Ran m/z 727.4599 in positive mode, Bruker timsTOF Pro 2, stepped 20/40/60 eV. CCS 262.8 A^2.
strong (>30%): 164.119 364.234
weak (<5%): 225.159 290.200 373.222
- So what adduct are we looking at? [2M+H]+
- Exact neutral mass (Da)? 363.2270
- Suggest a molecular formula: C18H29N5O3
- Compound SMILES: C1(N2CCN(C(=O)COCC)CC2)CCCN(c2cc(C)nn2C)C1=O
